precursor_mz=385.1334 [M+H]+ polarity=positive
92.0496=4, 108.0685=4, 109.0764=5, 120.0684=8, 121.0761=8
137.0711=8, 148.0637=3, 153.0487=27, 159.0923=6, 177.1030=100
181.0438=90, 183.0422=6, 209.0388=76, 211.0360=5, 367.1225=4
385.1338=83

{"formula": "C19H20N4O3S", "fragments": "367.1225 C19H19N4O2S+, 181.0438 C8H9N2OS+, 177.1030 C10H13N2O+, 159.0923 C10H11N2+, 153.0487 C7H9N2S+, 121.0761 C7H9N2+, 120.0684 C7H8N2+, 108.0685 C6H8N2+", "neutral_losses": "H2O (water) to 367.1225", "smiles": "O=C(Cc1csc(N2CCCC2=O)n1)Nc1cccc(N2CCCC2=O)c1", "instrument": "Bruker timsTOF Pro 2", "collision_energy": "stepped 20/40/60 eV", "ccs": "190.5"}
